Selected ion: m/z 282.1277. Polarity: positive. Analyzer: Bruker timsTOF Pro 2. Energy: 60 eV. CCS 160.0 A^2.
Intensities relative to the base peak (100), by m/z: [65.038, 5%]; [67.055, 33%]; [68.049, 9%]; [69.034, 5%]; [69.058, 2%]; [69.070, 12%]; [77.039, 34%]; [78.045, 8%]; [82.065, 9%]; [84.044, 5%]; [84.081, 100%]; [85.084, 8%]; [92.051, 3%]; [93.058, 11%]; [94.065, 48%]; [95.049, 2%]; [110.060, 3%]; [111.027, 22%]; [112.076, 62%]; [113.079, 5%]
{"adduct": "[M+H]+", "formula": "C13H19N3O2S", "smiles": "NC(=O)C1CCN(C(=O)NCCc2ccsc2)CC1", "name": "N1-[2-(thiophen-3-yl)ethyl]piperidine-1,4-dicarboxamide"}
